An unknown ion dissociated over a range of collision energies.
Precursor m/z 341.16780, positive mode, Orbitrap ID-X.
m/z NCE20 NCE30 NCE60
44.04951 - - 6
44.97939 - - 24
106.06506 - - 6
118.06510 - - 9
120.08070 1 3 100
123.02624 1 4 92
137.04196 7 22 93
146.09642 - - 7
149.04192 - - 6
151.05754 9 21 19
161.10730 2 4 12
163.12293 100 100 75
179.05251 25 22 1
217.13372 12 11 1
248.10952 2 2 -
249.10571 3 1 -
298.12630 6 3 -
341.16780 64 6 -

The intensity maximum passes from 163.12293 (C10H15N2+) at low energy to 120.08070 (C8H10N+) at high energy.
ADDUCT: [M+H]+
FRAGMENTS: 217.13372 C13H17N2O+; 179.05251 C10H11OS+; 163.12293 C10H15N2+; 161.10730 C10H13N2+; 151.05754 C9H11S+; 137.04196 C8H9S+; 123.02624 C7H7S+; 120.08070 C8H10N+
FORMULA: C20H24N2OS
SMILES: Cc1ccc(SCCC(=O)N2CCN(c3ccccc3)CC2)cc1
